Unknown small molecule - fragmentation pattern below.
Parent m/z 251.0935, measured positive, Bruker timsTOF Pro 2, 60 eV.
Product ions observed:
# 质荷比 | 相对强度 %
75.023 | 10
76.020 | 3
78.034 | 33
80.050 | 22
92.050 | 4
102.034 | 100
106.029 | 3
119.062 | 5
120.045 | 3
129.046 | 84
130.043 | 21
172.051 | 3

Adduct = [M+H]+
Formula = C14H10N4O
Smiles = c1(NC(=O)c2cccnc2)cnc2ccccc2n1
Name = N-(quinoxalin-2-yl)pyridine-3-carboxamide
